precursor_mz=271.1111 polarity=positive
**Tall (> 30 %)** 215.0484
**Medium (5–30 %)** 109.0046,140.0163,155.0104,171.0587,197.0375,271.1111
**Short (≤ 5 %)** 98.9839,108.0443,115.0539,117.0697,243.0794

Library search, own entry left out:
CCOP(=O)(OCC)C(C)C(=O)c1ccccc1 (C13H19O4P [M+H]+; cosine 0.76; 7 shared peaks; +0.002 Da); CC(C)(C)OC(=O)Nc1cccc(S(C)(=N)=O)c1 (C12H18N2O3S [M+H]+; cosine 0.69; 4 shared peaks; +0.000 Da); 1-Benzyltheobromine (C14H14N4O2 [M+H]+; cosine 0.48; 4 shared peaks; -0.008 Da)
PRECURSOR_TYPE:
[M+H]+
Which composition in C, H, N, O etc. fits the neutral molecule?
C12H18N2O3S
Fragment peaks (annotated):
243.0794 C10H15N2O3S+; 215.0484 C8H11N2O3S+; 197.0375 C8H9N2O2S+; 171.0587 C7H11N2OS+; 140.0163 C6H6NOS+; 108.0443 C6H6NO+
Does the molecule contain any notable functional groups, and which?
carbamate; benzene ring
Report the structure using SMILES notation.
CC(C)(C)OC(=O)Nc1ccc(S(C)(=N)=O)cc1
Which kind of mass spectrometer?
Orbitrap ID-X
CE:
stepped or merged NCE 15/20/30/60
